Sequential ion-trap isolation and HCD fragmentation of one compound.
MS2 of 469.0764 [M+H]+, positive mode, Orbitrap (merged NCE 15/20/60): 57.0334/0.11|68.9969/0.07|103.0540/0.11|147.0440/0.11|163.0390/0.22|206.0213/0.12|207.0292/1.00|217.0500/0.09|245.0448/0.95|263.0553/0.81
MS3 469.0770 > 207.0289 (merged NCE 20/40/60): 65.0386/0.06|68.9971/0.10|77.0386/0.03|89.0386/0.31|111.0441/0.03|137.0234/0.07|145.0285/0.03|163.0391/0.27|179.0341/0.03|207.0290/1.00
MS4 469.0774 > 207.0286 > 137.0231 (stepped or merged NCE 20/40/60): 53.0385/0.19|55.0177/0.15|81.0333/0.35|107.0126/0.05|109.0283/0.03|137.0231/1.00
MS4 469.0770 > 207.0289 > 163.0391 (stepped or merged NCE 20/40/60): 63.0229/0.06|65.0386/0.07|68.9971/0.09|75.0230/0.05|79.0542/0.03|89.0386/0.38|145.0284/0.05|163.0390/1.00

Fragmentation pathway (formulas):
C23H17O11+ -(C13H10O6)-> C10H7O5+ -(CO2)-> C9H7O3+
Q: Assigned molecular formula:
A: C23H16O11
Q: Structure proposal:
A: O=C(O)c1cc(=O)c2c(OCC(O)COc3cccc4oc(C(=O)O)cc(=O)c34)cccc2o1
Q: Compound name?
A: cromolyn
